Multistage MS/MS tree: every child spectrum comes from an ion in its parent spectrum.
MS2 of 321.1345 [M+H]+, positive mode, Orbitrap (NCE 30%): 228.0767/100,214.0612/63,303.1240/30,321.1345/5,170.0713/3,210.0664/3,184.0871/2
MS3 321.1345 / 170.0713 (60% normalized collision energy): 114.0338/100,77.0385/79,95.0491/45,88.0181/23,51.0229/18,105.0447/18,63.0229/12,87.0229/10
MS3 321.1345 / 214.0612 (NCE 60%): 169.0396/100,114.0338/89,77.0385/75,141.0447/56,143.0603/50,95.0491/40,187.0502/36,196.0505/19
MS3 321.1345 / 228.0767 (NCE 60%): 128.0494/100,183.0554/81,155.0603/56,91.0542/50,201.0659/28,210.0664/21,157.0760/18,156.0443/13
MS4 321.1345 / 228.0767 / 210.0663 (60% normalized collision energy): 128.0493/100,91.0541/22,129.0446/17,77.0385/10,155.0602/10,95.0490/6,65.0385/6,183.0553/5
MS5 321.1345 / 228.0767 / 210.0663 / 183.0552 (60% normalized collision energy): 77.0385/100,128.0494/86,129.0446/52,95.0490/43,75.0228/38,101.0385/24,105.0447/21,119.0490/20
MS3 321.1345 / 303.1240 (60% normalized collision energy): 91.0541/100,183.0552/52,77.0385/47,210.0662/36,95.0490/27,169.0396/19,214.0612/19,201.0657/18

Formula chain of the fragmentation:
C18H17N4O2+, minus C8H9NO2 gives C10H8N3+
C18H17N4O2+, minus C7H9N gives C11H8N3O2+
C18H17N4O2+, minus C6H7N gives C12H10N3O2+, minus H2O gives C12H8N3O+, minus CHN gives C11H7N2O+
C18H17N4O2+, minus H2O gives C18H15N4O+
{"formula": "C18H16N4O2", "smiles": "[nH]1cnc(C(=O)Nc2ccccc2)c1C(=O)Nc1ccc(C)cc1"}
